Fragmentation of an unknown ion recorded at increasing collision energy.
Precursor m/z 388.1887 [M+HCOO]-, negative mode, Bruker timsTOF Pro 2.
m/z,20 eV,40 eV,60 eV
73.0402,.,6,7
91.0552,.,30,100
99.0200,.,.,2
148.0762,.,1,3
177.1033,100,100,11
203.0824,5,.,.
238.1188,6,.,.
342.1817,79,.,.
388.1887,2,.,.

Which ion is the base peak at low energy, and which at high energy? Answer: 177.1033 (C10H13N2O-) and 91.0552 (C7H7-), respectively.
FRAGMENTS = 342.1817 C19H24N3O3-; 177.1033 C10H13N2O-; 91.0552 C7H7-
FORMULA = C19H25N3O3
SMILES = Cc1cc(C(C)NC(=O)NCC(=O)NCCc2ccccc2)c(C)o1
NAME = 2-({[1-(2,5-dimethylfuran-3-yl)ethyl]carbamoyl}amino)-N-(2-phenylethyl)acetamide
